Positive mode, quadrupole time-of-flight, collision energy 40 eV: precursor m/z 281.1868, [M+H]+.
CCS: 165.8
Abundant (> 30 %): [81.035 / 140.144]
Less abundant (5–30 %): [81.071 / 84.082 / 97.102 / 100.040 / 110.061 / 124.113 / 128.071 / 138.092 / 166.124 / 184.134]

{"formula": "C15H24N2O3", "smiles": "O=C(NCc1ccco1)N1CCC(C(C)(C)C)C(O)C1"}
